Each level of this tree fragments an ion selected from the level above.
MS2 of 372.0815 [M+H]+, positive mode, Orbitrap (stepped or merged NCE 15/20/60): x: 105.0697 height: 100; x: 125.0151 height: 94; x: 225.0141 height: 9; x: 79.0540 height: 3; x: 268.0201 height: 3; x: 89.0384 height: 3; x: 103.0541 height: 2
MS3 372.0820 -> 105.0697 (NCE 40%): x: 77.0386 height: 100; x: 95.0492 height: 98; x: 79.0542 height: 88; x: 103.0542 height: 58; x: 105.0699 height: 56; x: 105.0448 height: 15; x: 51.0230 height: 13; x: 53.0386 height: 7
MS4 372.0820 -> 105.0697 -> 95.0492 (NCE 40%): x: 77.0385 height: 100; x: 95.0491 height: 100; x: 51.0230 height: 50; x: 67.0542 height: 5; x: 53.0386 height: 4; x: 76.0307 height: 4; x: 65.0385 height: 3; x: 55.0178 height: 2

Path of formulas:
C20H19ClNO2S+ -(C12H10ClNO2S)-> C8H9+
- Molecular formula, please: C20H18ClNO2S
- Canonical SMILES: CC(NC(=O)c1sccc1OCc1ccc(Cl)cc1)c1ccccc1
